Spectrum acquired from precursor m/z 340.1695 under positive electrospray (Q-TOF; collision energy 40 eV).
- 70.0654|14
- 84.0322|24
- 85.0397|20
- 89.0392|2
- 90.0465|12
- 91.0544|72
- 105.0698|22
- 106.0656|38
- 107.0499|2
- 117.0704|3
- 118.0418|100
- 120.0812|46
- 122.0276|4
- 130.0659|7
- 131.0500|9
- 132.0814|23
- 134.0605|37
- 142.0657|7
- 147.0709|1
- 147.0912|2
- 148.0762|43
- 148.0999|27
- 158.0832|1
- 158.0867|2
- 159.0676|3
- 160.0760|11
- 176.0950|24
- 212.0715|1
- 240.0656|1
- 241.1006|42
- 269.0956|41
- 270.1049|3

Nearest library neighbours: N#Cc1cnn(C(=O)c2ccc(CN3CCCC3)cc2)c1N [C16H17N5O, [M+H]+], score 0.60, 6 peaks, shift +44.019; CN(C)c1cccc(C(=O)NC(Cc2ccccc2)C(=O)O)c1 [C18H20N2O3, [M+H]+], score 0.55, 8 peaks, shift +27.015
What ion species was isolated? [M+H]+
Possible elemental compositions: C16H22F5NO (+0.2 ppm), C16H25N3O3S (+1.7 ppm), C15H28Cl2FN3 (-6.5 ppm), C13H27Cl2N5O (+8.7 ppm), C14H24F3N3OS (+8.9 ppm); 41 CHNOPSFCl formulas within 10 ppm
Elemental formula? C16H25N3O3S
Structural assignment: CCS(=O)(=O)NCCNC(=O)c1ccc(CN2CCCC2)cc1
